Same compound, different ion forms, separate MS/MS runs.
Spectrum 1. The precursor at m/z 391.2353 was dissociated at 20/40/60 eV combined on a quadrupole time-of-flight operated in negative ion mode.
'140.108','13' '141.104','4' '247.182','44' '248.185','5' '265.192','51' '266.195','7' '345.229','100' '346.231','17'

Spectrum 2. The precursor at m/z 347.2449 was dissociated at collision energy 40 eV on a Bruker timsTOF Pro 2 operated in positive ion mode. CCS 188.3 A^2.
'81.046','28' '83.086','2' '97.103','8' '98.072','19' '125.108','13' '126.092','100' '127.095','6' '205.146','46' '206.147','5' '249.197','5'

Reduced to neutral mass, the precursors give 346.2371 from 391.2353 as [M+HCOO]-, 346.2376 from 347.2449 as [M+H]+.
FORMULA: C19H30N4O2
FRAGMENTS: from the [M+HCOO]- precursor, 345.229 C19H29N4O2-, 265.192 C15H25N2O2-, 247.182 C15H23N2O-, 141.104 C7H13N2O-, 140.108 C8H14NO-
SMILES: O=C(CC1CCCCC1)NC1CCC(C(=O)NCc2ncc[nH]2)CC1
